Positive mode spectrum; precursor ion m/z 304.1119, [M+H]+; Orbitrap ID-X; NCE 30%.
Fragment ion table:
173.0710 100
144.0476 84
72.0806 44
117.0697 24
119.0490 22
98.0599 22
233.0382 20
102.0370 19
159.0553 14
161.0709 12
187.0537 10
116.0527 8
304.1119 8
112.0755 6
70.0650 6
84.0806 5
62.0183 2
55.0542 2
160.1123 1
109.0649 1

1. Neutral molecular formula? C15H17N3O2S
2. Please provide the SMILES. Cc1cccc(-c2nnc(SCC(=O)N3CCCC3)o2)c1
